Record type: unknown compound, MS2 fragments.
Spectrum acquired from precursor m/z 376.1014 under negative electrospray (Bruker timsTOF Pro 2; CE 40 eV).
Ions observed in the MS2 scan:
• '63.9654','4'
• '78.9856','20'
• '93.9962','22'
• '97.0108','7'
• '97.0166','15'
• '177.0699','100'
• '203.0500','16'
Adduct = [M+HCOO]-
Neutral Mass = 331.1024
Formula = C13H21N3O3S2
Rdbe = 5
Name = 1-(1-methanesulfonylpiperidin-3-yl)-3-[(3-methylthiophen-2-yl)methyl]urea
Smiles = c1cc(C)c(CNC(=O)NC2CCCN(S(C)(=O)=O)C2)s1
